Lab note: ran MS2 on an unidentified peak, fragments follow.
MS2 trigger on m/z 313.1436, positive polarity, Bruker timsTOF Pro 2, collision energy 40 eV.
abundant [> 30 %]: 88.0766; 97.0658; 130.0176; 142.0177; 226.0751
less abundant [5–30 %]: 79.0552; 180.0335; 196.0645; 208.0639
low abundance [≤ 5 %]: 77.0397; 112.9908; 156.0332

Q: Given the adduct [M+H]+, what is the neutral mass? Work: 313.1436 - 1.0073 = 312.1363 Da.
Formula: C14H21ClN4O2, +3.3 ppm, RDBE 6 (one of 40 candidates at 10 ppm).
Product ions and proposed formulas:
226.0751 C10H13ClN3O+, loss of morpholine (C4H9NO)
208.0639 C10H11ClN3+, loss of C4H11NO2
196.0645 C9H11ClN3+, loss of C5H11NO2
180.0335 C8H7ClN3+, loss of C6H15NO2
142.0177 C5H5ClN3+, loss of C9H17NO2
130.0176 C4H5ClN3+, loss of C10H17NO2
97.0658 C6H9O+, loss of C8H13ClN4O
88.0766 C4H10NO+, loss of C10H12ClN3O
79.0552 C6H7+, loss of C8H15ClN4O2
Fragments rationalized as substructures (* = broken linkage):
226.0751 *C1(CNc2ncc(Cl)cn2)CCOCC1
142.0177 *CNc1ncc(Cl)cn1
130.0176 *Nc1ncc(Cl)cn1
97.0658 *CC1(*)CCOCC1
The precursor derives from 5-chloro-N-{[4-(morpholin-4-yl)oxan-4-yl]methyl}pyrimidin-2-amine (C14H21ClN4O2), SMILES C1COCCN1C1(CNc2ncc(Cl)cn2)CCOCC1.
